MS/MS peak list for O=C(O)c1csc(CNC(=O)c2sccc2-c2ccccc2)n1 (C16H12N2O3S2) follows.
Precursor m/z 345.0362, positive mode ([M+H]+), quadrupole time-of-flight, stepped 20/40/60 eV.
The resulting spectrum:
strong (>30%): 115.055 187.022
medium (5-30%): 159.027 189.019
